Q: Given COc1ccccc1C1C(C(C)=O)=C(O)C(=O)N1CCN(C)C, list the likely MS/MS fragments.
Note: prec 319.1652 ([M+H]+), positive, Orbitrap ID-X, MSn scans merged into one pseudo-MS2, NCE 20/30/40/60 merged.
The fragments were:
```
(43.0178 25)
(72.0805 24)
(77.0385 16)
(79.0541 17)
(90.0463 17)
(105.0698 39)
(118.0412 56)
(135.0440 17)
(161.0596 100)
(174.0914 16)
(181.0858 26)
(203.0702 23)
(246.1125 72)
(258.1125 42)
(274.1075 50)
(319.1648 72)
```
